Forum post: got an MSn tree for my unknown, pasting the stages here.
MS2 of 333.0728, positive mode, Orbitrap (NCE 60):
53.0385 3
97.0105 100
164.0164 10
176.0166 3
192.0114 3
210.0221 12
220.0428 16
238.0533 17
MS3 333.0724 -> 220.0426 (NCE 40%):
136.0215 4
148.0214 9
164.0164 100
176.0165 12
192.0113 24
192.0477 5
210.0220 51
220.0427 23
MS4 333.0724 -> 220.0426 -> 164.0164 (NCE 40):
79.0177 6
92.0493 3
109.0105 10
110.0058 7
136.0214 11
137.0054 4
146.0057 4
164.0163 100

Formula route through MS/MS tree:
C16H17N2O2S2+ -(C5H7NS)-> C11H10NO2S+ -(C3H4O)-> C8H6NOS+
Ionized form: [M+H]+
Elemental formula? C16H16N2O2S2
Structure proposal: CCn1ccc2sc(C)c(C(=O)NCc3cccs3)c2c1=O
Q: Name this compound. 5-ETHYL-2-METHYL-4-OXO-N-[(THIOPHEN-2-YL)METHYL]-4H,5H-THIENO[3,2-C]PYRIDINE-3-CARBOXAMIDE
